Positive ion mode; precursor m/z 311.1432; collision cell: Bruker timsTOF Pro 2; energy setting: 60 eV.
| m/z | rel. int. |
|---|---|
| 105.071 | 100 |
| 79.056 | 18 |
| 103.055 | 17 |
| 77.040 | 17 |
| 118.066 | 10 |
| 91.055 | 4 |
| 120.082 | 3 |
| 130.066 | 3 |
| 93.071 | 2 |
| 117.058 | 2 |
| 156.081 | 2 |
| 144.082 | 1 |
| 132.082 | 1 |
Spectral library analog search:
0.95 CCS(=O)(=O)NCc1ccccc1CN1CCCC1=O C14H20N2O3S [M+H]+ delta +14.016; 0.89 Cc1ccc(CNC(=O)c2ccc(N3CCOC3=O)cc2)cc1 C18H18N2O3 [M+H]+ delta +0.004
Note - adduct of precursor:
[M+H]+
Assigned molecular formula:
C15H22N2O3S
Diagnostic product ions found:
91.055 = benzyl/tropylium; 77.040 = phenyl
Which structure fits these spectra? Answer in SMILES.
CCCS(=O)(=O)NCc1ccccc1CN1CCCC1=O
